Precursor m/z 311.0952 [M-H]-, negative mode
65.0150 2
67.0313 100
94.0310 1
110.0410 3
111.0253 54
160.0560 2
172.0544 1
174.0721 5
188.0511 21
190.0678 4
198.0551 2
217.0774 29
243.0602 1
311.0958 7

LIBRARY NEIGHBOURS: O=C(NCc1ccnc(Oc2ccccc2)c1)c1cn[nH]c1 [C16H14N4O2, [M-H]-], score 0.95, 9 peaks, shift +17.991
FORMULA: C16H13FN4O2
SMILES: O=C(NCc1ccnc(Oc2ccc(F)cc2)c1)c1cn[nH]c1
INSTRUMENT: Bruker timsTOF Pro 2
COLLISION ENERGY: 40 eV
CCS: 178.0
